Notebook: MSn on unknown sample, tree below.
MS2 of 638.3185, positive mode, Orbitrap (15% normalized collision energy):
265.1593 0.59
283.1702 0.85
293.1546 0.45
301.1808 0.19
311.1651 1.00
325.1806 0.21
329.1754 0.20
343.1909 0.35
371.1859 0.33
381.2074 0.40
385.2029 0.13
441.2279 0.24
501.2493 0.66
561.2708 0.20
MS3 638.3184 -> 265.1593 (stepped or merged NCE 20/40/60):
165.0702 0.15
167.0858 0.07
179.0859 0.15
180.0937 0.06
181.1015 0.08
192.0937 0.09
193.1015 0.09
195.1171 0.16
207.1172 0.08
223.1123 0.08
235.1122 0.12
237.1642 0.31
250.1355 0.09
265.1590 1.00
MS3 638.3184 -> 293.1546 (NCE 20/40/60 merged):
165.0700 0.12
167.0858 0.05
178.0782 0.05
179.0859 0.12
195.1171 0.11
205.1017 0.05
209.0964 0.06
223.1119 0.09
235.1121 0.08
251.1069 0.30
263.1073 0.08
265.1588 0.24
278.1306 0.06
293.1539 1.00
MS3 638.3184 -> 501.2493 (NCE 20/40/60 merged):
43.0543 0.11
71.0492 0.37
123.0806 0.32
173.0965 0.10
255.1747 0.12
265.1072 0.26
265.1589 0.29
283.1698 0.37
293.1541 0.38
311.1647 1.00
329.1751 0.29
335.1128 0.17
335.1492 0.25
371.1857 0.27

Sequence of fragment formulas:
C32H48NO12+ -(C4H11NO4)-> C28H37O8+
{"adduct": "[M+NH4]+", "formula": "C32H44O12", "class": "Lipids and lipid-like molecules > Prenol lipids > Diterpenoids", "smiles": "C=C1C(OC(C)=O)C(OC(=O)C(C)C)C(=O)C(C)(C)C=CC(C)C(=O)C2(OC(C)=O)CC(C)C(OC(C)=O)C2C1OC(C)=O", "reported_from": "Euphorbia paralias"}
